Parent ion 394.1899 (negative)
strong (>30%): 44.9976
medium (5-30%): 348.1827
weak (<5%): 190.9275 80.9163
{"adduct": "[M+HCOO]-", "candidate_formulas": "C19H28ClN3O (-1.1 ppm), C12H25ClFN9 (+3.3 ppm), C15H29FN3O3P (-3.9 ppm), C20H23N5O (+4.1 ppm); 15 CHNOPSFCl formulas within 5 ppm", "formula": "C20H23N5O", "fragments": "348.1827 C20H22N5O-", "neutral_losses": "CH2O2 (formic acid from the adduct) to 348.1827", "groups": "urea, benzene ring, pyridine, pyrazole", "smiles": "Cn1nc(-c2cccnc2)cc1CNC(=O)NCCCc1ccccc1", "instrument": "Orbitrap ID-X", "collision_energy": "NCE 20"}
